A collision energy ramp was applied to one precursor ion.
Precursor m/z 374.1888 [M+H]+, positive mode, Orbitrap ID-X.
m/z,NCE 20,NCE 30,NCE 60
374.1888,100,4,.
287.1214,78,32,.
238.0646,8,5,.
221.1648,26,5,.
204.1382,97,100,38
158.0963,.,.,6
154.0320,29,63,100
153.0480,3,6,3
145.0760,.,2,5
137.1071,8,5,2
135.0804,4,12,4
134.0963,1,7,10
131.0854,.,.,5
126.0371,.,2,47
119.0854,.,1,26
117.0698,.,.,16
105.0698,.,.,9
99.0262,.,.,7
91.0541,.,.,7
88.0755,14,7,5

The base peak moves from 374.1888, C20H28N3O2S+, at the lowest energy to 154.0320, C7H8NOS+, at the highest.
{"formula": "C20H27N3O2S", "smiles": "CCc1csc(CC(=O)NC(CN2CCOCC2)c2ccc(C)cc2)n1"}
